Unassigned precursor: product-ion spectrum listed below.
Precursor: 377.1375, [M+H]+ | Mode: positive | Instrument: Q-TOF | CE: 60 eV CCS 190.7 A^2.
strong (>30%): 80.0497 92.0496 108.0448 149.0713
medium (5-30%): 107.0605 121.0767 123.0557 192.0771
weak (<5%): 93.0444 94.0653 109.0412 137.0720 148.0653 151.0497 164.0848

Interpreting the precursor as [M+H]+ gives M = 377.1375 - 1.0073, i.e. 376.1302 Da.
Elemental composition C18H21ClN4O3 (0.0 ppm, RDBE 10), picked from 123 formulas within 10 ppm.
Formulas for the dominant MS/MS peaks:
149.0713 C8H9N2O+, loss of C10H13ClN2O2
123.0557 C6H7N2O+, loss of C12H15ClN2O2
121.0767 C7H9N2+, loss of C11H13ClN2O3
108.0448 C6H6NO+, loss of C12H16ClN3O2
107.0605 C6H7N2+, loss of C12H15ClN2O3
The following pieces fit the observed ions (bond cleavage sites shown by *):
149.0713 *CCc1c(C*)ncn(C)c1=O
Answer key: N-[2-(4-chlorophenyl)-2-methoxyethyl]-3-methyl-4-oxo-3H,4H,5H,6H,7H,8H-pyrido[3,4-d]pyrimidine-7-carboxamide (C18H21ClN4O3); SMILES COC(CNC(=O)N1CCc2c(ncn(C)c2=O)C1)c1ccc(Cl)cc1
